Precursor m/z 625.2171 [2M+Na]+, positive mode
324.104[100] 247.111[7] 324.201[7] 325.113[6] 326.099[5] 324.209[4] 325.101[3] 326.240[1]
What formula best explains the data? C17H19NO2S. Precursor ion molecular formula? C34H38N2NaO4S2+. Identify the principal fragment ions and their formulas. 324.104 C17H19NNaO2S+. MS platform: Bruker timsTOF Pro 2. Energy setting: 60 eV. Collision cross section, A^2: 284.8.
